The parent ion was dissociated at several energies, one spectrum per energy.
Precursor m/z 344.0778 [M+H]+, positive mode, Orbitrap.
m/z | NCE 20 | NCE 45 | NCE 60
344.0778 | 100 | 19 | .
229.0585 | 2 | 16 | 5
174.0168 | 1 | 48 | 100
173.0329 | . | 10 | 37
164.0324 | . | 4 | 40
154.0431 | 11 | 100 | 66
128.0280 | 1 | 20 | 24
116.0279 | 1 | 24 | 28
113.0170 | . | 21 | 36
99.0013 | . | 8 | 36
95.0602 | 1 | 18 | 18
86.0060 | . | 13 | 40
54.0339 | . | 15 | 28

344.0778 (C13H13F3N5OS+) is most intense at low collision energy but is overtaken by 174.0168 (C7H3F3NO+) at high collision energy.
Question: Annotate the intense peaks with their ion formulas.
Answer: 229.0585 C10H8F3N2O+, 174.0168 C7H3F3NO+, 173.0329 C7H4F3N2+, 154.0431 C6H8N3S+, 128.0280 C4H6N3S+, 116.0279 C3H6N3S+, 113.0170 C4H5N2S+, 99.0013 C3H3N2S+
Question: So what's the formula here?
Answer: C13H12F3N5OS
Question: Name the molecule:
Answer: N-[1-(5-Methyl-1,3,4-thiadiazol-2-yl)azetidin-3-yl]-6-(trifluoromethyl)pyridine-3-carboxamide
Question: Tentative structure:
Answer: Cc1nnc(N2CC(NC(=O)c3ccc(C(F)(F)F)nc3)C2)s1
